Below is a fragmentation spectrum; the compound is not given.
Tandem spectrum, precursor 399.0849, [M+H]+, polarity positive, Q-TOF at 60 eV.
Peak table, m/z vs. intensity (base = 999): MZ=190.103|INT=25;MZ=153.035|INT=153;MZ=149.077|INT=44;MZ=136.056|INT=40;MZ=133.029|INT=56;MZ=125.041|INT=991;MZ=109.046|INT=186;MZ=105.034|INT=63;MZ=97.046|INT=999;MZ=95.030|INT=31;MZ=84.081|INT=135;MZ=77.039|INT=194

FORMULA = C17H19FN2O4S2
SMILES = O=C(O)C(c1ccccc1F)N1CCC(NS(=O)(=O)c2cccs2)CC1
